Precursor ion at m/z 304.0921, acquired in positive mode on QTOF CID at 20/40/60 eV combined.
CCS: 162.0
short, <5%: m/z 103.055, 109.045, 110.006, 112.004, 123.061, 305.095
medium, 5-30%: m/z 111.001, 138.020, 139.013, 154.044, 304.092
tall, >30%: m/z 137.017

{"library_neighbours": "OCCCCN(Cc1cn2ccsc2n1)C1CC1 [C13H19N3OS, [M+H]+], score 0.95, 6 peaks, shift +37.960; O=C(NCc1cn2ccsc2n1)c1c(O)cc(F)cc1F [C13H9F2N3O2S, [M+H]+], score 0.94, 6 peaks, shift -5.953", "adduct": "[M+H]+", "candidate_formulas": "C15H14FN3OS (+2.2 ppm), C20H11F2N (-3.7 ppm), C12H18FN3OS2 (-8.9 ppm); 48 CHNOPSFCl formulas within 10 ppm", "formula": "C15H14FN3OS", "rdbe": "10", "smiles": "O=C(CCc1ccccc1F)NCc1cn2ccsc2n1", "name": "3-(2-fluorophenyl)-N-({imidazo[2,1-b][1,3]thiazol-6-yl}methyl)propanamide"}
